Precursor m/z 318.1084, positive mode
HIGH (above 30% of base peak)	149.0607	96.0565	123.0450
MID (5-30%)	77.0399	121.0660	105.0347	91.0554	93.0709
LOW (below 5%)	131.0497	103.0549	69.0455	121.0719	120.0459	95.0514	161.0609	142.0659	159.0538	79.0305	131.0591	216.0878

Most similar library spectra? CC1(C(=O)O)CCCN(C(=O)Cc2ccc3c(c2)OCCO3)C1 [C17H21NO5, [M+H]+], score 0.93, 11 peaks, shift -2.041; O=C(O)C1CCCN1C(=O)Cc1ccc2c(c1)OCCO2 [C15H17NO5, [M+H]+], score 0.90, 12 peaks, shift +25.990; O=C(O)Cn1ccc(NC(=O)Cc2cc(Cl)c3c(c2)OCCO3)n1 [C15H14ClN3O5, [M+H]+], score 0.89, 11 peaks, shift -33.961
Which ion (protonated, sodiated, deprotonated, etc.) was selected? [M+H]+
Candidate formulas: C15H15N3O5 (-0.1 ppm), C12H16FN3O6 (-3.8 ppm), C10H21FNO7P (-9.0 ppm), C18H17ClFNO (+9.0 ppm); 52 CHNOPSFCl formulas within 10 ppm
So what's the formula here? C15H15N3O5
Signature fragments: 91.0554 = benzyl/tropylium; 77.0399 = phenyl
Proposed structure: O=C(O)Cn1ccc(NC(=O)Cc2ccc3c(c2)OCCO3)n1
Which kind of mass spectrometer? Bruker timsTOF Pro 2
Collision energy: 60 eV
CCS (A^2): 177.2
